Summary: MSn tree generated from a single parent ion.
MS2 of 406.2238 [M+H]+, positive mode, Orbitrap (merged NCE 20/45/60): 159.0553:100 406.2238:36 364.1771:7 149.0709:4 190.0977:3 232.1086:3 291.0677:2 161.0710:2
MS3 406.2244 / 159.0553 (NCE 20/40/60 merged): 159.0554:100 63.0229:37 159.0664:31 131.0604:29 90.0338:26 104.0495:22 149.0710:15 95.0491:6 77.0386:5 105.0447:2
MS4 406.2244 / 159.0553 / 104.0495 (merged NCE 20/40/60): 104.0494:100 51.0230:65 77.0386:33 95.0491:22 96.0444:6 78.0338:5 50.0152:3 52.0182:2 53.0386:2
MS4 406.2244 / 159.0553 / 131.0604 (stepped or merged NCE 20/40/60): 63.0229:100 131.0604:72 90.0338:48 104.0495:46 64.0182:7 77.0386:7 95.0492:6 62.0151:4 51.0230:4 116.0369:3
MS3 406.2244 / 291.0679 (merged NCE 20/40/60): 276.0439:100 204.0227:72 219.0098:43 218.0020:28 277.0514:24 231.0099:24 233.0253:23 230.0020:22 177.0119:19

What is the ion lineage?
C23H28N5O2+, minus C14H21N3O gives C9H7N2O+, minus C2HNO gives C7H6N+
C23H28N5O2+, minus C14H21N3O gives C9H7N2O+, minus CO gives C8H7N2+
Which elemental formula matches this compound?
C23H27N5O2
SMILES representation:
Cc1nc2ccc(C(=O)N3CCC4(CC3)CC(=O)c3c(cnn3C(C)C)C4)cc2[nH]1
